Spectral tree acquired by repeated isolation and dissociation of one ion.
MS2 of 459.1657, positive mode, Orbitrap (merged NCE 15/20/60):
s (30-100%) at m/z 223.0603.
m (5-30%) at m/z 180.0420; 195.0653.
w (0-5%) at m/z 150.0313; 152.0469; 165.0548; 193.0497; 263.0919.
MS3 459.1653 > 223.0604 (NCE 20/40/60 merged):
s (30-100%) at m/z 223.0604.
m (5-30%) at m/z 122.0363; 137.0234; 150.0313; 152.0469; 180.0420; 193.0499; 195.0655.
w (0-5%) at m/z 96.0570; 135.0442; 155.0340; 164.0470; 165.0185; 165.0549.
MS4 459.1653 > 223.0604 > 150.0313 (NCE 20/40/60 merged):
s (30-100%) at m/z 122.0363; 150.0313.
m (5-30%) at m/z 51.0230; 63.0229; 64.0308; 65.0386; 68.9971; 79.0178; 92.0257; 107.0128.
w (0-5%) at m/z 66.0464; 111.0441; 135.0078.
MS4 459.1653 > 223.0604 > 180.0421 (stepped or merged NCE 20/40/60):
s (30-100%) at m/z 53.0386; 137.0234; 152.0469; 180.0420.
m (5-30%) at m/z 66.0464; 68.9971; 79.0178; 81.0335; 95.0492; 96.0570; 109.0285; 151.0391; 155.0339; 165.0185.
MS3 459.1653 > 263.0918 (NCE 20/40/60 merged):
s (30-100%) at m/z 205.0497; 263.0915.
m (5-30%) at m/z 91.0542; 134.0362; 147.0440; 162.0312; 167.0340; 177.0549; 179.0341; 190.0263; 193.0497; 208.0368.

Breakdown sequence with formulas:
C24H27O9+ -(C13H16O4)-> C11H11O5+ -(C3H5O2)-> C8H6O3+
C24H27O9+ -(C13H16O4)-> C11H11O5+ -(C2H3O)-> C9H8O4+
C24H27O9+ -(C10H12O4)-> C14H15O5+
ADDUCT	[M+H]+
FORMULA	C24H26O9
CLASS	Benzenoids > Benzene and substituted derivatives > Benzophenones
SMILES	COC(=O)c1cc(OC)cc(OC)c1C(=O)c1c(OC)cc2c(c1O)C1CCCC(C)(O2)O1
